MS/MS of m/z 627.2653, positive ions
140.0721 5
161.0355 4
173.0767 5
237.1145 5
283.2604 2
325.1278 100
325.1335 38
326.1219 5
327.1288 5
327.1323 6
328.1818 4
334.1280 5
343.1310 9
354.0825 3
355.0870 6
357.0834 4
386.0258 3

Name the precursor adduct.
[2M+Na]+
neutral_monoisotopic_mass:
302.1379
Neutral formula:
C15H18N4O3
Structure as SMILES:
CCn1nncc1C(=O)N1CCOC(c2cccc(O)c2)C1
Instrument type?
Bruker timsTOF Pro 2
Collision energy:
20/40/60 eV combined
Collision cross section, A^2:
245.9
